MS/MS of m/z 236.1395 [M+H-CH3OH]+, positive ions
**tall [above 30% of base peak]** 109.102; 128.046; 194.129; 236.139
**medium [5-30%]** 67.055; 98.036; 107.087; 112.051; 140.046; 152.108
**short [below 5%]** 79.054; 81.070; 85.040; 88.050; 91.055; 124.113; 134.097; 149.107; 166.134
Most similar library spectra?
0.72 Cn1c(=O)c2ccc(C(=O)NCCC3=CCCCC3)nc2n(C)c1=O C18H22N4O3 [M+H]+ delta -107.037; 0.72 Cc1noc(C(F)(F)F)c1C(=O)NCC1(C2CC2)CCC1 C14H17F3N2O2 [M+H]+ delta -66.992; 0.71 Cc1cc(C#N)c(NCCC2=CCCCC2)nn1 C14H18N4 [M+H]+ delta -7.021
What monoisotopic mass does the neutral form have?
267.1583
Formulas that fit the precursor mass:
C13H21N3O3 (+0.5 ppm), C7H22N7O2P (+4.4 ppm), C13H21F4N (-9.6 ppm); 11 CHNOPSFCl formulas within 10 ppm
Molecular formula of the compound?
C13H21N3O3
Formula, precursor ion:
C12H18N3O2+
Which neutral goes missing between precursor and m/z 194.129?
C2H2O
Groups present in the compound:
amide, methoxy
Molecular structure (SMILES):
COC1(CNC(=O)c2noc(C)n2)CCCCCC1
What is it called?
N-[(1-methoxycycloheptyl)methyl]-5-methyl-1,2,4-oxadiazole-3-carboxamide
Which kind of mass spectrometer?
Bruker timsTOF Pro 2
Which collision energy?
20 eV
CCS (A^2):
151.8
